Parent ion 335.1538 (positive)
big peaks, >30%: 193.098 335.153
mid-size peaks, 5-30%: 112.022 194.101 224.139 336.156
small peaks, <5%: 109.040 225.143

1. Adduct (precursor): [M+H]+
2. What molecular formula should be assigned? C16H22N4O2S
3. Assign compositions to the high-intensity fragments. 224.139 C11H18N3O2+, 193.098 C10H13N2O2+, 112.022 C5H6NS+
4. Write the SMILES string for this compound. Cc1c(C(=O)N(C)CCc2nccs2)cnn1C1CCOCC1
5. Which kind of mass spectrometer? Bruker timsTOF Pro 2
6. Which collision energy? 20 eV
7. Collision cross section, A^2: 184.3
